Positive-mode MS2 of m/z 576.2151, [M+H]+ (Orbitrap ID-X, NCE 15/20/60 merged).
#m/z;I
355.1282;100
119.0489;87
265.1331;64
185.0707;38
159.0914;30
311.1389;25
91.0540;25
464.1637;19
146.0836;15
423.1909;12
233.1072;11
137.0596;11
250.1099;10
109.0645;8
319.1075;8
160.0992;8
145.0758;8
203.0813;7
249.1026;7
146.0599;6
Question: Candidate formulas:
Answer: C24H36ClF2N7OS2 (-0.2 ppm), C18H29F4N9O8 (+0.5 ppm), C18H33Cl2F6N9O (-1.9 ppm), C31H33N3O6S (-2.1 ppm), C27H43ClNO4PS2 (+3.2 ppm); 273 CHNOPSFCl formulas within 5 ppm
Question: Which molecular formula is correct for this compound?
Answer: C31H33N3O6S
Question: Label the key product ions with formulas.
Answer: 265.1331 C17H17N2O+; 185.0707 C11H9N2O+; 119.0489 C8H7O+
Question: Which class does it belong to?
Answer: Benzenesulfonamides
Question: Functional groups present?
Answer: amide, methoxy, sulfonamide, carbamate, benzene ring, indole
Question: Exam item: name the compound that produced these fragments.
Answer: zafirlukast
Question: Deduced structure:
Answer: COc1cc(C(=O)NS(=O)(=O)c2ccccc2C)ccc1Cc1cn(C)c2ccc(NC(=O)OC3CCCC3)cc12
